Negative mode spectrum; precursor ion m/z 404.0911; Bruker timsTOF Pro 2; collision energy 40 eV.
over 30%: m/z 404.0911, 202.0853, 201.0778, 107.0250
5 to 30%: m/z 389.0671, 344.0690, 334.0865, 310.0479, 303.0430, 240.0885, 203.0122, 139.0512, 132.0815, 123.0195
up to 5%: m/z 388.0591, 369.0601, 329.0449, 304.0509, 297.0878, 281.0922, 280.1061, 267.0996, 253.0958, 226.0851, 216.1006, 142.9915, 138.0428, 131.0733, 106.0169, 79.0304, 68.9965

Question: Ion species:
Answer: [M-H]-
Question: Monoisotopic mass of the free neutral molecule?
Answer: 405.0970
Question: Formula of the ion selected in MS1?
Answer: C16H17F3N3O4S-
Question: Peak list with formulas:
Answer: 344.0690 C14H13F3N3O2S-; 202.0853 C10H11F3N-; 107.0250 C5H3N2O-
Question: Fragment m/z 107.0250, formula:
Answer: C5H3N2O-
Question: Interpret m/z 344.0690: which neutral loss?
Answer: C2H4O2
Question: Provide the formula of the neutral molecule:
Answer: C16H18F3N3O4S
Question: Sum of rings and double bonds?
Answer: 8
Question: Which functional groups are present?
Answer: ester, methoxy, aniline nitrogen, sulfonamide, benzene ring, pyrazole, trifluoromethyl
Question: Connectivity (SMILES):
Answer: C(F)(F)(F)C(C)(C)c1ccc(NS(=O)(=O)c2cnn(CC(=O)OC)c2)cc1
